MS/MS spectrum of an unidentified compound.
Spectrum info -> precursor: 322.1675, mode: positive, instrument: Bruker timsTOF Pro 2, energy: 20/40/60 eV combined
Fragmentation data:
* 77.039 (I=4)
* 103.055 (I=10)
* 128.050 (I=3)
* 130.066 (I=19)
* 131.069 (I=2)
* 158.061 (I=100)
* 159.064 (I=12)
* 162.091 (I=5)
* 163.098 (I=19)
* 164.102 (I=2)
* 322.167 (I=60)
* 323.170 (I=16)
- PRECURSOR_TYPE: [M+H]+
- Give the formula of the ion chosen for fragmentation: C18H20N5O+
- Top-ranked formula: C18H19N5O
- Index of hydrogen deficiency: 12
- Substructures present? amide; aniline nitrogen; benzene ring; indole
- What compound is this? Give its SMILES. CNc1cc2c(nn1)CCN(C(=O)c1cn(C)c3ccccc13)C2
